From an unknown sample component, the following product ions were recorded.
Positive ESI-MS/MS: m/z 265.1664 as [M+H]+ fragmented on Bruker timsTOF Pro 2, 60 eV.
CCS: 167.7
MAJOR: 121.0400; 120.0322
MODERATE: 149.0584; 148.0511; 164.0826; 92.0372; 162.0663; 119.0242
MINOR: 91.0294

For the [M+H]+ case the neutral comes to 265.1664 - 1.0073 = 264.1591 Da.
10 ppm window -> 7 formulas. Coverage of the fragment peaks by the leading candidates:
C13H20N4O2 +1.9 ppm, 100%
C11H25N2O3P -4.4 ppm, 13%
C8H21ClN8 +5.1 ppm, 95%
Fragment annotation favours C13H20N4O2, with a +1.9 ppm error and RDBE of 6.
Peak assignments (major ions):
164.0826 C8H10N3O+, loss of C5H11NO
162.0663 C8H8N3O+, loss of C5H13NO
148.0511 C7H6N3O+, loss of C6H15NO
121.0400 C6H5N2O+, loss of C7H16N2O
120.0322 C6H4N2O+, loss of C7H17N2O
119.0242 C6H3N2O+, loss of C7H18N2O
92.0372 C5H4N2+, loss of C8H17N2O2
Everything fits N-[6-(dimethylamino)pyridin-3-yl]-3-methoxy-3-methylazetidine-1-carboxamide, C13H20N4O2, SMILES COC1(C)CN(C(=O)Nc2ccc(N(C)C)nc2)C1.
